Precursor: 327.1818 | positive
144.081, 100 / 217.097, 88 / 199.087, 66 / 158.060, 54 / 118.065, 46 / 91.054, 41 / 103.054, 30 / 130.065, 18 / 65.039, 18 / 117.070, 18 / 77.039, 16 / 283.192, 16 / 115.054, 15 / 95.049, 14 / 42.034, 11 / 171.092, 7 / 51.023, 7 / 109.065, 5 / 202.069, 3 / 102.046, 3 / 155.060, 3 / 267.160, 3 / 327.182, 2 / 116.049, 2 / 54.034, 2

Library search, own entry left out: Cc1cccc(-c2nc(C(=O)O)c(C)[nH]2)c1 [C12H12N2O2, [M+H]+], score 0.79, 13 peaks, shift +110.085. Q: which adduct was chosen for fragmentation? [M+H]+. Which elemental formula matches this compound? C18H22N4O2. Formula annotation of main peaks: 283.192 C17H23N4+; 199.087 C12H11N2O+; 171.092 C11H11N2+; 95.049 C6H7O+; 91.054 C7H7+; 77.039 C6H5+; 51.023 C4H3+; 42.034 C2H4N+. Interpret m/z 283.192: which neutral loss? CO2. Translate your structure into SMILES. Cc1cccc(-c2nc(C(=O)N3CC(=O)N(C)C(C)C3)c(C)[nH]2)c1. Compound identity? 1,6-dimethyl-4-[5-methyl-2-(3-methylphenyl)-1H-imidazole-4-carbonyl]piperazin-2-one. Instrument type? Orbitrap ID-X, MSn scans merged into one pseudo-MS2. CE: stepped or merged NCE 20/30/40/60.
